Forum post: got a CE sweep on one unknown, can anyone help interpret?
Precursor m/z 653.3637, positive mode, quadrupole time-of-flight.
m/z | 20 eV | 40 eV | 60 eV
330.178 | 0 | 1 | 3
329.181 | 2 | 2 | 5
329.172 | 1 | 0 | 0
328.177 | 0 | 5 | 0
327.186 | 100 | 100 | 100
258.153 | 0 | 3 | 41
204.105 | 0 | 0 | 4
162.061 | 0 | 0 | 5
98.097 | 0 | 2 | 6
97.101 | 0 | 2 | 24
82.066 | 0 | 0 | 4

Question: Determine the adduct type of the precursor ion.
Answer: [2M+H]+
Question: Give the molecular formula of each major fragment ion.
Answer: 97.101 C7H13+
Question: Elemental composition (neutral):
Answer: C15H26N4O2S
Question: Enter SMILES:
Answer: O=S(=O)(CCC1CCCC1)N1CCCC(Cn2cncn2)C1
